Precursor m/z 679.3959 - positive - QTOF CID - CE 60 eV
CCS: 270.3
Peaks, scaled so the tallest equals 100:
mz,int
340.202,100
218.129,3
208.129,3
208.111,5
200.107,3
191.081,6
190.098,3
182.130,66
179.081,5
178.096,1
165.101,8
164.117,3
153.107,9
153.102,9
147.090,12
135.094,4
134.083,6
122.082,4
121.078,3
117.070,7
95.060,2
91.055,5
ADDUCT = [2M+H]+
NEUTRAL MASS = 339.1947
FORMULA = C20H25N3O2
FRAGMENTS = 182.130 C9H16N3O+, 135.094 C8H11N2+, 117.070 C9H9+, 91.055 C7H7+
GROUPS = amide, alcohol, benzene ring, pyrrolidine, pyrazole
SMILES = Cn1cc(C2CN(C(=O)CCC=Cc3ccccc3)CC2CO)cn1
